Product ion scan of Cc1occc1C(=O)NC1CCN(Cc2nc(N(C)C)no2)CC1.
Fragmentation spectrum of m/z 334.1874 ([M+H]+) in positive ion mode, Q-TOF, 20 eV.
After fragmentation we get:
109.0292:5.1
178.0872:21.0
221.1290:100.0
334.1877:27.6
